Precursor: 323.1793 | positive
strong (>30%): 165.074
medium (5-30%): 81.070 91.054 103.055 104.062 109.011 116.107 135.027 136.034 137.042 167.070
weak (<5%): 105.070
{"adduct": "[M+H]+", "candidate_formulas": "C17H26N2O2S (+1.6 ppm), C14H24F6O (-3.4 ppm), C14H24F2N2O4 (+5.0 ppm), C12H24F2N6S (-9.6 ppm); 29 CHNOPSFCl formulas within 10 ppm", "formula": "C17H26N2O2S", "fragments": "165.074 C10H13S+, 137.042 C8H9S+, 136.034 C8H8S+, 135.027 C8H7S+, 116.107 C6H14NO+, 104.062 C8H8+, 103.055 C8H7+, 81.070 C6H9+", "rdbe": "6", "groups": "alcohol; urea; thioether; benzene ring", "smiles": "CCSc1ccc(C(C)NC(=O)NCC2CCC(O)C2)cc1", "instrument": "Bruker timsTOF Pro 2", "collision_energy": "20/40/60 eV combined", "ccs": "183.0"}
